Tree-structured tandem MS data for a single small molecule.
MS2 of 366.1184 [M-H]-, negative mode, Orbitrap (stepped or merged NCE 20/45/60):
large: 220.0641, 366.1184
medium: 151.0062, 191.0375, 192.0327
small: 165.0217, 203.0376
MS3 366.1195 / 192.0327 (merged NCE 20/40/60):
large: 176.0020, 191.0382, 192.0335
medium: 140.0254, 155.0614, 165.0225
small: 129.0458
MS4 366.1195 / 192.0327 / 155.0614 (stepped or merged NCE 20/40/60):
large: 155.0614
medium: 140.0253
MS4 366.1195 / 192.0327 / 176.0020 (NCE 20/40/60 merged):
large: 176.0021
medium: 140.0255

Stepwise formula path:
C18H19ClF2N3O-, minus C9H12F2O gives C9H7ClN3-, minus CH4 gives C8H3ClN3-
formula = C18H20ClF2N3O
smiles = O=C(C1CCC(F)(F)CC1)N1CCCC1c1nc2ccc(Cl)cc2[nH]1
